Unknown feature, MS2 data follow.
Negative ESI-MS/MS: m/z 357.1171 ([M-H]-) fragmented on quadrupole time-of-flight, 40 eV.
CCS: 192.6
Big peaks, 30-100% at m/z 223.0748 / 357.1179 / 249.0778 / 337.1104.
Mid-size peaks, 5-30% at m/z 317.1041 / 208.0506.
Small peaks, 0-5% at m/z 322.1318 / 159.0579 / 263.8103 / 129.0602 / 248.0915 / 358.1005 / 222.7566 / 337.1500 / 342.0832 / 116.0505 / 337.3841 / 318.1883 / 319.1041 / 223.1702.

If [M-H]- is correct, the neutral compound is 357.1171 + 1.0073 = 358.1244 Da.
The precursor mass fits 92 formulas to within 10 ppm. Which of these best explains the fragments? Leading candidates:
C18H16F2N4O2 +0.7 ppm, 85%
C13H17ClF2N8 +3.1 ppm, 85%
C21H15FN4O +3.9 ppm, 84%
C13H16F6N4O +4.3 ppm, 84%
In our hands C18H16F2N4O2 and C13H17ClF2N8 covered the product ions equally; we went with C18H16F2N4O2 (+0.7 ppm, RDBE 12).
Main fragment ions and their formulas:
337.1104 C18H14FN4O2-, loss of hydrogen fluoride (FH)
317.1041 C18H13N4O2-, loss of F2H2
249.0778 C14H9N4O-, loss of C4H6F2O
208.0506 C12H6N3O-, loss of C6H9F2NO
Each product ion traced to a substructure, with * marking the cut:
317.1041 *C(*)C1(NC(=O)c2cccc(-c3cnc4[nH]c(=O)n(C)c4c3)c2)CC1
208.0506 *c1cccc(-c2cnc3[nH]c(=O)n(*)c3c2)c1
All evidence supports C18H16F2N4O2 with the connectivity Cn1c(=O)[nH]c2ncc(-c3cccc(C(=O)NC4(C(F)F)CC4)c3)cc21.
